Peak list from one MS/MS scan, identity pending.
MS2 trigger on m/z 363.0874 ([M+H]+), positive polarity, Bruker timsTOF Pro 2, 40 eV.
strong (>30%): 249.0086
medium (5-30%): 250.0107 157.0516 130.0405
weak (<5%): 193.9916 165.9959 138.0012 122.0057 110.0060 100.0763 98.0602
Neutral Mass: 362.0797
Precursor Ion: C14H15N6O4S+
Fragments: 249.0086 C9H5N4O3S+, 193.9916 C8H4NO3S+, 157.0516 C8H5N4+
Formula: C14H14N6O4S
Rdbe: 11
Groups: amide; lactam; aniline nitrogen; sulfonamide; benzene ring
Smiles: CN1CCC(NC(=O)c2ccc3c(c2)S(=O)(=O)Nc2ncnn2-3)C1=O
